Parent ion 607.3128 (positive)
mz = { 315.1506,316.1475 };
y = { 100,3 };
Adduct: [2M+Na]+
Neutral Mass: 292.1609
Formula: C16H24N2OS
Instrument: Bruker timsTOF Pro 2
Collision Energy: 20 eV
Ccs: 265.9
